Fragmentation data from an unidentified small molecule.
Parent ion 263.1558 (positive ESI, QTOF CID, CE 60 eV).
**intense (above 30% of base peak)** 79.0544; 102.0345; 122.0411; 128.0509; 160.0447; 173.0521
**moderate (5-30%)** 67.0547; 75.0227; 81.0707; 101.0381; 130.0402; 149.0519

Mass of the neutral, [M+H]+ basis: 263.1558 - 1.0073 = 262.1485 Da
Candidates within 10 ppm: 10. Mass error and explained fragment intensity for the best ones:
C15H19FN2O +1.5 ppm, 86%
C18H18N2 +5.8 ppm, 66%
C15H22N2S -7.0 ppm, 66%
C10H22N4O2S +8.3 ppm, 51%
Flag: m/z 160.0447 has no C18H18N2-derived formula; C15H19FN2O gives C9H5FN2+.
The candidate C15H19FN2O wins on explained fragment intensity; error +1.5 ppm, RDBE 7.
Reading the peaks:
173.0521 C10H6FN2+, loss of C5H14O
160.0447 C9H5FN2+, loss of C6H15O
149.0519 C8H6FN2+, loss of C7H14O
122.0411 C7H5FN+, loss of C8H15NO
81.0707 C6H9+, loss of C9H11FN2O
79.0544 C6H7+, loss of C9H13FN2O
75.0227 C6H3+, loss of C9H17FN2O
67.0547 C5H7+, loss of C10H13FN2O
Verdict: 3-fluoro-4-({[1-(1-hydroxy-2-methylpropyl)cyclopropyl]methyl}amino)benzonitrile, formula C15H19FN2O, SMILES CC(C)C(O)C1(CNc2ccc(C#N)cc2F)CC1.
